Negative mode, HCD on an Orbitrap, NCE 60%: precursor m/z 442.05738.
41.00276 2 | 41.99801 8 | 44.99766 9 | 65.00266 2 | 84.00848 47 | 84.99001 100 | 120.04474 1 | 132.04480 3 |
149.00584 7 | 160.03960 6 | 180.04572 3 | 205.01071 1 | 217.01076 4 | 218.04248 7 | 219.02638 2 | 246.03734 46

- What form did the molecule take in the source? [M+HCOO]-
- Monoisotopic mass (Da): 397.0596
- Candidate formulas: C18H14F3NO4S (-1.0 ppm), C10H16ClF4N5O3S (-1.7 ppm), C11H14F2N5O7P (-1.8 ppm), C18H20ClNO3S2 (+4.7 ppm); 100 CHNOPSFCl formulas within 5 ppm
- Give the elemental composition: C18H14F3NO4S
- Which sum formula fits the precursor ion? C19H15F3NO6S-
- Which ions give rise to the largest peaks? 246.03734 C13H6F2NO2-; 180.04572 C12H6NO-; 84.99001 CF3O-; 84.00848 C3H2NO2-; 41.99801 CNO-
- Any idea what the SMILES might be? O=C(NCC(O)c1ccc(-c2cccs2)o1)c1ccc(OC(F)(F)F)cc1
